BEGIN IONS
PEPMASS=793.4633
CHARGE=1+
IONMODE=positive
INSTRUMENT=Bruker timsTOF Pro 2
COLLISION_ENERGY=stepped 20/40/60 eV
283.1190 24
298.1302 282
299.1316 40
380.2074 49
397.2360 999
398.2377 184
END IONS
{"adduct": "[2M+H]+", "neutral_mass": "396.2274", "formula": "C21H28N6O2", "fragments": "397.2360 C21H29N6O2+; 380.2074 C21H26N5O2+; 298.1302 C15H16N5O2+", "groups": "amide; pyridine; piperidine; pyrazole", "name": "3-{1-[5-(4-methylpiperidine-1-carbonyl)pyridin-2-yl]piperidin-3-yl}-1H-pyrazole-5-carboxamide", "smiles": "n1cc(C(=O)N2CCC(C)CC2)ccc1N1CCCC(c2cc(C(N)=O)[nH]n2)C1"}
